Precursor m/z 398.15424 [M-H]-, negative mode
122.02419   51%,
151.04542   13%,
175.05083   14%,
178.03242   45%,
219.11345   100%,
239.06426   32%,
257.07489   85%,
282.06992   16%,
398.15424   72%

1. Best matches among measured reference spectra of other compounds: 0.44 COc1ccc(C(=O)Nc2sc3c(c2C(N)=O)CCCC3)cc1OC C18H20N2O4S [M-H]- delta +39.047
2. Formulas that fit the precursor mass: C13H26F5N3O3S (0.0 ppm), C21H25N3O3S (-0.4 ppm), C18H26FN3O4S (-3.2 ppm); 56 CHNOPSFCl formulas within 5 ppm
3. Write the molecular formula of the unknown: C21H25N3O3S
4. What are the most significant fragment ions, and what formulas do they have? 282.06992 C15H12N3OS-, 257.07489 C14H13N2OS-, 239.06426 C14H11N2S-, 178.03242 C9H8NOS-, 151.04542 C8H9NS-
5. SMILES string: O=C(Nc1sc2c(c1C(=O)NC1CCC(O)CC1)CCCC2)c1cccnc1
6. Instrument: Orbitrap ID-X
7. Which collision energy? 45% (normalized)
